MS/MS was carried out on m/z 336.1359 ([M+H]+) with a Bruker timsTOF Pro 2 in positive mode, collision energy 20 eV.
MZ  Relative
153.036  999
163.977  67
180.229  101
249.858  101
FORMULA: C16H18FN3O4
FRAGMENTS: 153.036 C8H6FO2+
SMILES: COc1cccc(C(=O)NCC2CCOC2c2nc(C)no2)c1F
NAME: 2-fluoro-3-methoxy-N-{[(2S,3S)-2-(3-methyl-1,2,4-oxadiazol-5-yl)oxolan-3-yl]methyl}benzamide
